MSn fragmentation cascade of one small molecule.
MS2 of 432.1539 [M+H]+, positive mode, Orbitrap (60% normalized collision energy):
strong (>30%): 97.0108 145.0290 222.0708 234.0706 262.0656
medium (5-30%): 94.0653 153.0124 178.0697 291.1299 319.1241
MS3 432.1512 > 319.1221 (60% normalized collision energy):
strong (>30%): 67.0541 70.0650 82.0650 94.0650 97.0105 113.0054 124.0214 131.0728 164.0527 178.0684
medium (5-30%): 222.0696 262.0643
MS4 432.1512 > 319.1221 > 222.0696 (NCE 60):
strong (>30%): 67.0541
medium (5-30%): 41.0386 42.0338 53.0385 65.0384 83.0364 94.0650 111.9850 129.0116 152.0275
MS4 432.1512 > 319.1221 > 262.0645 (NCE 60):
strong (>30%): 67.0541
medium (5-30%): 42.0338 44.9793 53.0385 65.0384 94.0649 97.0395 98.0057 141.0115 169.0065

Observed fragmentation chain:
C20H26N5O2S2+ -(C5H7NS)-> C15H19N4O2S+ -(C5H7NO)-> C10H12N3OS+
C20H26N5O2S2+ -(C5H7NS)-> C15H19N4O2S+ -(C3H7N)-> C12H12N3O2S+
FORMULA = C20H25N5O2S2
SMILES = O=C(CSc1ccc(N2CCCC(C(=O)NC3CC3)C2)nn1)NCc1cccs1
NAME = N-CYCLOPROPYL-1-{6-[({[(THIOPHEN-2-YL)METHYL]CARBAMOYL}METHYL)SULFANYL]PYRIDAZIN-3-YL}PIPERIDINE-3-CARBOXAMIDE
